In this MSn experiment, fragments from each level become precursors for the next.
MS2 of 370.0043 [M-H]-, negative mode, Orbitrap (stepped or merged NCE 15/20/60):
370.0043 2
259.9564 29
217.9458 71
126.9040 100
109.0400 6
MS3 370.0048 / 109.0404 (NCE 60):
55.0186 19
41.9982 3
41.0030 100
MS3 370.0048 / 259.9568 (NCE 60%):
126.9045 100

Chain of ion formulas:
C13H13IN3O2-, minus C8H8INO gives C5H5N2O-
C13H13IN3O2-, minus C5H6N2O gives C8H7INO-
Question: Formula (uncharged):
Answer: C13H14IN3O2
Question: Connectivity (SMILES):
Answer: CC1=NNC(=O)C(CC(=O)Nc2ccc(I)cc2)C1
